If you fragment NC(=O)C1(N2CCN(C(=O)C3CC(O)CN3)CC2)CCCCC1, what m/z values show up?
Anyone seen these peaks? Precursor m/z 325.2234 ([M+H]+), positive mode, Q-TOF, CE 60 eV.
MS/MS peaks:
68.050/16;
81.070/6;
85.076/7;
86.061/70;
87.092/11;
94.066/4;
95.086/3;
96.082/2;
98.061/8;
98.097/4;
112.077/5;
122.097/3;
124.113/17;
167.156/100;
195.150/3
